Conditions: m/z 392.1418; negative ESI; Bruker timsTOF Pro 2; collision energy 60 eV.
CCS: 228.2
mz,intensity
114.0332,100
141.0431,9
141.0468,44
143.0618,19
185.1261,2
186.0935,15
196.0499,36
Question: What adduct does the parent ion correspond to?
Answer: [M-H]-
Question: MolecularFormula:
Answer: C22H20FN3O3
Question: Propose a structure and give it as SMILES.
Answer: O=C(c1ccc(-n2cccn2)c(F)c1)N1CCC(C(=O)O)(c2ccccc2)CC1
